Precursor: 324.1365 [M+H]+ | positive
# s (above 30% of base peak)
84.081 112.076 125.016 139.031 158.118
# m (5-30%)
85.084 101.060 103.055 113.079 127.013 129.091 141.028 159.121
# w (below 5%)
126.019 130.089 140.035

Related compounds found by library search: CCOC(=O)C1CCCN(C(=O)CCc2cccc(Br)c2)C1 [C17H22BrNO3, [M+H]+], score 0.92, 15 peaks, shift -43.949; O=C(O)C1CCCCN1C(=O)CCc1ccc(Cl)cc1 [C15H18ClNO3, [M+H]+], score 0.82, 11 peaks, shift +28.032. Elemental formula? C17H22ClNO3. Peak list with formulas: 158.118 C8H16NO2+; 112.076 C6H10NO+; 84.081 C5H10N+. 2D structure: CCOC(=O)C1CCCN(C(=O)CCc2ccc(Cl)cc2)C1. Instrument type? Bruker timsTOF Pro 2. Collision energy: 40 eV. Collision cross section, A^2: 166.7.
